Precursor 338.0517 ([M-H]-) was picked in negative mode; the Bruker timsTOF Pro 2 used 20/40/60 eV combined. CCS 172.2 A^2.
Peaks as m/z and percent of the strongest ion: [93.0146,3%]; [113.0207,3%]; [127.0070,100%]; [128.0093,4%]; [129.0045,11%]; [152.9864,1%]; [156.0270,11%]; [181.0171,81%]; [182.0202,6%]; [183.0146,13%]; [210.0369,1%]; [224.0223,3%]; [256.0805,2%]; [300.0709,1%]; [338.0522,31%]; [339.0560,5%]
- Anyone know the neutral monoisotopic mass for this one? 339.0586
- Elemental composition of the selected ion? C15H11ClF2N3O2-
- Annotated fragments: 181.0171 C8H6ClN2O-, 156.0270 C7H4F2NO-, 127.0070 C5H4ClN2-
- Label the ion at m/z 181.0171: C8H6ClN2O-
- Mass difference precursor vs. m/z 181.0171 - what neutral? C7H5F2NO
- Which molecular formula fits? C15H12ClF2N3O2
- What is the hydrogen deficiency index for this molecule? 10
- Functional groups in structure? amide; benzene ring; pyridine; aryl fluoride; aryl chloride
- Molecular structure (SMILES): c1c(F)ccc(C(=O)NCCC(=O)Nc2ccc(Cl)cn2)c1F
